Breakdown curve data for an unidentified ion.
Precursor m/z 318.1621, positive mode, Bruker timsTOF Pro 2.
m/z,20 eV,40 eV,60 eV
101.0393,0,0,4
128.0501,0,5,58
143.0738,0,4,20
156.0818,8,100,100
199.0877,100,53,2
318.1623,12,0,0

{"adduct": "[M+H]+", "fragments": "156.0818 C8H11FNO+, 143.0738 C7H10FNO+, 128.0501 C6H7FNO+", "formula": "C17H20FN3O2", "smiles": "O=C(NCCc1ccc2ccccc2n1)N1CC(F)CC1CO"}
